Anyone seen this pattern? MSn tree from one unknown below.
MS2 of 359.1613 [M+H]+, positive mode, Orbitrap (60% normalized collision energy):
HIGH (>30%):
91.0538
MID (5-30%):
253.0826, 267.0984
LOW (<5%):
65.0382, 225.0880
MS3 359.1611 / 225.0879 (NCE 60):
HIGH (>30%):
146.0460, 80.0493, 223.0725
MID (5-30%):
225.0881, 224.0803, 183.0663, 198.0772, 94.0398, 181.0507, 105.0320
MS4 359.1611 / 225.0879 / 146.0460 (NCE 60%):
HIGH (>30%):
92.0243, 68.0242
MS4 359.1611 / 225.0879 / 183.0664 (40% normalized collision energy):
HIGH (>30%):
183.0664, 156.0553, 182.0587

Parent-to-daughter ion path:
C20H19N6O+, minus C9H10O gives C11H9N6+, minus C5H5N gives C6H4N5+
C20H19N6O+, minus C9H10O gives C11H9N6+, minus CH2N2 gives C10H7N4+
1. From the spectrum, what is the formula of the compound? C20H18N6O
2. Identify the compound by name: {2-[(4-methoxyphenyl)amino]pteridin-4-yl}benzylamine
3. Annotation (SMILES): COc1ccc(Nc2nc(NCc3ccccc3)c3nccnc3n2)cc1
